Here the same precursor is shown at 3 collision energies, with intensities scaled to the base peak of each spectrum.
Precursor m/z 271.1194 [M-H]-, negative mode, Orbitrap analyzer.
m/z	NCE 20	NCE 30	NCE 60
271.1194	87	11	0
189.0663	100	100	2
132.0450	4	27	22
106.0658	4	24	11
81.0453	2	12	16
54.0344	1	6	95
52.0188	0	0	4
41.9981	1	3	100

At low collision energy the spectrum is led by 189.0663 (C10H9N2O2-); at high energy, 41.9981 (CNO-) takes over.
Q: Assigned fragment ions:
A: 189.0663 C10H9N2O2-; 132.0450 C8H6NO-; 106.0658 C7H8N-; 81.0453 C4H5N2-; 41.9981 CNO-
Q: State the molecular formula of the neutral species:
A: C14H16N4O2
Q: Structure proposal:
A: CNC(=O)c1ccc(C)c(NC(=O)c2ccnn2C)c1
